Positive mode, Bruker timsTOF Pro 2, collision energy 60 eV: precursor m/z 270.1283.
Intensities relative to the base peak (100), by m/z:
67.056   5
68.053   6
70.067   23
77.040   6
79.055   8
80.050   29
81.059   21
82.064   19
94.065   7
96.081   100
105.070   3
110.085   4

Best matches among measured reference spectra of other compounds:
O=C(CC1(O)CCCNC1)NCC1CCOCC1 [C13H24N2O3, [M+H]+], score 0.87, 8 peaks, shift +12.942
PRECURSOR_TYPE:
[M+H-H2O]+
Empirical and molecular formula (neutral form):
C12H21N3O3S
Precursor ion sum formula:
C12H20N3O2S+
What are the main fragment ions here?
96.081 C6H10N+, 94.065 C6H8N+, 82.064 C5H8N+, 81.059 C5H7N+, 80.050 C5H6N+, 79.055 C6H7+, 77.040 C6H5+, 70.067 C4H8N+
Compute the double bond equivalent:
4
Does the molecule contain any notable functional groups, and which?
alcohol; sulfonamide; imidazole
Write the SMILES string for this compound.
CC(C)c1nc(S(=O)(=O)N(C)CC(O)C2CC2)c[nH]1
